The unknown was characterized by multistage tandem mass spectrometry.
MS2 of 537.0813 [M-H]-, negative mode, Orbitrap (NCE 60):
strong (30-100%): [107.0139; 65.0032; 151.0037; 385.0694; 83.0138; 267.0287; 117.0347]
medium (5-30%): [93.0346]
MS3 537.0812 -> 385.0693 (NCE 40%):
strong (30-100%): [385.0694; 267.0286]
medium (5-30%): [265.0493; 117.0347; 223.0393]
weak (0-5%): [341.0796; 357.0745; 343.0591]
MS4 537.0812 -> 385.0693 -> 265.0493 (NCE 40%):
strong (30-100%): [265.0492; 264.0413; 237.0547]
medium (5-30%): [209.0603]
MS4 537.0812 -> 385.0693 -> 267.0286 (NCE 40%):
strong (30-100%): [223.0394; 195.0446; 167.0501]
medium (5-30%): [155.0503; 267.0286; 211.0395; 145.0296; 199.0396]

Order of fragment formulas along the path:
C30H17O10- -(C7H4O4)-> C23H13O6- -(C8H6O)-> C15H7O5-
Q: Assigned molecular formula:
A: C30H18O10
Q: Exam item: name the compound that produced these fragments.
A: 3,8'-Biapigenin
Q: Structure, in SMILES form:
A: O=c1c(-c2c(O)cc(O)c3c(=O)cc(-c4ccc(O)cc4)oc23)c(-c2ccc(O)cc2)oc2cc(O)cc(O)c12
